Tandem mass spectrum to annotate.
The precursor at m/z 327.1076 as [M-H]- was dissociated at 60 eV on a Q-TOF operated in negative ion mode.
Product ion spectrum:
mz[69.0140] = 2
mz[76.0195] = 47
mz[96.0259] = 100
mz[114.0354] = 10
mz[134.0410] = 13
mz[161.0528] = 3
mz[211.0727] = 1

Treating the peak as [M-H]- leaves a neutral of 327.1076 + 1.0073 = 328.1149 Da.
Elemental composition C17H14F2N4O (+4.0 ppm, RDBE 12), picked from 61 formulas within 10 ppm.
Diagnostic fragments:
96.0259 C5H3FN-, loss of C12H10FN3O
76.0195 C5H2N-, loss of C12H11F2N3O
These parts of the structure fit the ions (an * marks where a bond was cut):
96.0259 *c1cncc(F)c1
76.0195 *c1cncc(*)c1
Note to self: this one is O=C(NCCc1ccn(-c2ccc(F)cc2)n1)c1cncc(F)c1, C17H14F2N4O.
